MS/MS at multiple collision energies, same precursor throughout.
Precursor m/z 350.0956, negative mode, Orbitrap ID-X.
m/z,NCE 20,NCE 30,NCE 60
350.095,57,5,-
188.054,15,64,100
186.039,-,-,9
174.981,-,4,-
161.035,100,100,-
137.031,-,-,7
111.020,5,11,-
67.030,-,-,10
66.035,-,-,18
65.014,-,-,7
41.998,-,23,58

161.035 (C8H5N2O2-) rules the low-energy spectrum, and 188.054 (C11H10NS-) rules the high-energy one.
- Precursor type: [M-H]-
- Formula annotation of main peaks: 188.054 C11H10NS-, 161.035 C8H5N2O2-, 66.035 C4H4N-, 41.998 CNO-
- Formula: C19H17N3O2S
- Structure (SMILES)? NC(=O)c1cccc(NC(=O)c2c(-n3cccc3)sc3c2CCC3)c1
